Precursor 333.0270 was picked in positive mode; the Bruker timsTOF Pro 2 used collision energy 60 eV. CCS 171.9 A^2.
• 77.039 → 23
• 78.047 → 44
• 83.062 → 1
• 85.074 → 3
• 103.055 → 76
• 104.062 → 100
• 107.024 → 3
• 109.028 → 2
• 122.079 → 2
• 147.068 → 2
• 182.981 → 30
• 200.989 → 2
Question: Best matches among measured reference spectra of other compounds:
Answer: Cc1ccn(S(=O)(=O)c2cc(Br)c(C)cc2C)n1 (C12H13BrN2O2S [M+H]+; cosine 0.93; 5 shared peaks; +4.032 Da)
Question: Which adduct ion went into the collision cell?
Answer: [M+H]+
Question: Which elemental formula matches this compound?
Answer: C12H17BrN2O2S
Question: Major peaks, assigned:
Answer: 182.981 C8H8Br+; 104.062 C8H8+; 103.055 C8H7+; 77.039 C6H5+
Question: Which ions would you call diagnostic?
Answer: 77.039 = phenyl
Question: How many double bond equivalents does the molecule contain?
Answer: 5
Question: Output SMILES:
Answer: Cc1cc(S(=O)(=O)N2CCC(N)C2)c(C)cc1Br
